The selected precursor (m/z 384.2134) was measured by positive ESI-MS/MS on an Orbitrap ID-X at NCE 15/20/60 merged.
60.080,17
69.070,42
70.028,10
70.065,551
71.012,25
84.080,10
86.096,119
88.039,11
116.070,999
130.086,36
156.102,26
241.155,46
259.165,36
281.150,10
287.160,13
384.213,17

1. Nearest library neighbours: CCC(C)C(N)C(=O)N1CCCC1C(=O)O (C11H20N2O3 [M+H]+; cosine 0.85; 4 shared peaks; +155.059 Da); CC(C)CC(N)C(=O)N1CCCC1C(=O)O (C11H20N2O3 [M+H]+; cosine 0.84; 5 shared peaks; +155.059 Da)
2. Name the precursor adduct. [M+H]+
3. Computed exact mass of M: 383.2056
4. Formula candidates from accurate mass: C18H29N3O6 (+1.3 ppm), C12H30FN9S2 (+3.0 ppm), C13H31Cl2N9 (-4.8 ppm); 27 CHNOPSFCl formulas within 5 ppm
5. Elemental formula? C18H29N3O6
6. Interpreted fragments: 116.070 C5H10NO2+; 86.096 C5H12N+; 70.065 C4H8N+
7. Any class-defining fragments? 86.096 = leucine/isoleucine immonium, 70.065 = pyrrolinium (proline/pyrrolidine immonium)
8. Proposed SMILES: CCCNC(=O)C1OC1C(=O)NC(C(=O)N1CCCC1C(=O)O)C(C)CC
